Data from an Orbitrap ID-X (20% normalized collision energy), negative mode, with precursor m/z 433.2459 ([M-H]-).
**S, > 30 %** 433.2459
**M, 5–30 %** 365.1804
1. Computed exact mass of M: 434.2529
2. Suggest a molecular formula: C22H34N4O5
3. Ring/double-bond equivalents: 8
4. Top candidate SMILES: COC(=O)c1c(C)[nH]c(C(=O)N2CCC(CC(=O)NCCN3CCOCC3)CC2)c1C
